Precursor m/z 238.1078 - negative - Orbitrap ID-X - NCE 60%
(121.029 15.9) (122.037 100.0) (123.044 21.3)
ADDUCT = [M-H]-
NEUTRAL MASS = 239.1158
CANDIDATE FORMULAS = C7H18ClN5O2 (+0.7 ppm), C6H18N5O3P (+1.5 ppm), C10H19F2NOS (-1.9 ppm), C13H18FNS (+2.8 ppm), C12H17NO4 (-2.9 ppm)
FORMULA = C12H17NO4
CLASS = Phenethylamines
SMILES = CCOC(=O)C(C)(N)Cc1ccc(O)c(O)c1
NAME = Methyldopate
